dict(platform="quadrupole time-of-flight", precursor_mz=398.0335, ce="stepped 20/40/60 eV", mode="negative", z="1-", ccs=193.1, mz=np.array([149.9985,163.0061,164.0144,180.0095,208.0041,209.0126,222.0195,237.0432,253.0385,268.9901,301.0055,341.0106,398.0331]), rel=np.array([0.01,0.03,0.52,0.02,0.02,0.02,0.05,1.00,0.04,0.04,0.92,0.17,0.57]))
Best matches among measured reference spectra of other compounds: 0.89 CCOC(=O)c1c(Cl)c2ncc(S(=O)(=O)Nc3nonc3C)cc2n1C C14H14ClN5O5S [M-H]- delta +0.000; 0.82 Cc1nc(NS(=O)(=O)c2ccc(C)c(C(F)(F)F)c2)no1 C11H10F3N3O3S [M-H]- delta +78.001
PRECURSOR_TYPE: [M-H]-
Formula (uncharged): C14H14ClN5O5S
Fragment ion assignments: 301.0055 C11H10ClN2O4S-; 237.0432 C11H10ClN2O2-
Q: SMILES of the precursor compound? CCOC(=O)c1c(Cl)c2ncc(S(=O)(=O)Nc3noc(C)n3)cc2n1C
